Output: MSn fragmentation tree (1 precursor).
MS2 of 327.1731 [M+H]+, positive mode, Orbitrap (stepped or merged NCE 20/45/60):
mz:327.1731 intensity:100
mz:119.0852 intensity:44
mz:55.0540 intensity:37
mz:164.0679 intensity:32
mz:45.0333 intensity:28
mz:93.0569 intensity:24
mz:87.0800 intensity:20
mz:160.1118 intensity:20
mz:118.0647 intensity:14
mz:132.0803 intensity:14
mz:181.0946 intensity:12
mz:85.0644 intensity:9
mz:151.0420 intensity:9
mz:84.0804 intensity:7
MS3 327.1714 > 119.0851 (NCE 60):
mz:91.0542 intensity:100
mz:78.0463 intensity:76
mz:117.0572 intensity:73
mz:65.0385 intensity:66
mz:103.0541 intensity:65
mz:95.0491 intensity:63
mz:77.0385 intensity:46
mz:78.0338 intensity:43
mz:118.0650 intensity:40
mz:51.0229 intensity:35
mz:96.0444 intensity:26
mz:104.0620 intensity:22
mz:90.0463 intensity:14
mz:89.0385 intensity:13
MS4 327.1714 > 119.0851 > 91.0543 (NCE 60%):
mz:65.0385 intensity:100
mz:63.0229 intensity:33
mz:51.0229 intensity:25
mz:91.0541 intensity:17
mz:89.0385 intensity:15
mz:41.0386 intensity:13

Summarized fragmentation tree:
C16H27N2O3S+ -(C7H16N2O3S)-> C9H11+ -(C2H4)-> C7H7+
formula	C16H26N2O3S
smiles	C1CC(CCc2ccccn2)N(S(=O)(=O)CC(C)COC)C1
